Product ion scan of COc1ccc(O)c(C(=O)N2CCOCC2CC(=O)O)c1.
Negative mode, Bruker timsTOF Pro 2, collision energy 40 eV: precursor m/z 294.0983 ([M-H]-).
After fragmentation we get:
ABUNDANT (above 30% of base peak): 235.085 177.043
LESS ABUNDANT (5-30%): 195.053 193.038 176.035 164.036 147.032 108.021 101.024
LOW ABUNDANCE (below 5%): 234.077 175.028 162.020 152.011 151.027 144.066 121.029
CCS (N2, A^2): 175.3
